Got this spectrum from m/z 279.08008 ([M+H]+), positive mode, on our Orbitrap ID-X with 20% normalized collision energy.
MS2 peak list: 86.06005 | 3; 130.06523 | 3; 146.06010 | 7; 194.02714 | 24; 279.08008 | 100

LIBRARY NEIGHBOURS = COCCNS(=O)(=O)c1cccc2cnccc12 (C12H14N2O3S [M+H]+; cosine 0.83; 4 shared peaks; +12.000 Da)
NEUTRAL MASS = 278.0725
FORMULA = C13H14N2O3S
GROUPS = sulfonamide; benzene ring; pyridine; morpholine
SMILES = O=S(=O)(c1cccc2cnccc12)N1CCOCC1
